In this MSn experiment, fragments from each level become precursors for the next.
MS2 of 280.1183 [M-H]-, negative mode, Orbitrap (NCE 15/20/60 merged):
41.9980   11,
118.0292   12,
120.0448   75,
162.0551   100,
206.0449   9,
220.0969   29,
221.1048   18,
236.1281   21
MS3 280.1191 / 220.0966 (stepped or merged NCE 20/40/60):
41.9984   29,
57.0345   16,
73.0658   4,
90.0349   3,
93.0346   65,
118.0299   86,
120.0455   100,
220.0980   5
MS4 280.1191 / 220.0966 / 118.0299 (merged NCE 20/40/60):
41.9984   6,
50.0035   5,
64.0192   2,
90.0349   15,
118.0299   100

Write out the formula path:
C14H18NO5-, minus C2H4O2 gives C12H14NO3-, minus C5H10O2 gives C7H4NO-
1. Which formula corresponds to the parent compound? C14H19NO5
2. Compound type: Organic acids and derivatives > Carboxylic acids and derivatives
3. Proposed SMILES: COc1ccccc1C(NC(=O)OC(C)(C)C)C(=O)O
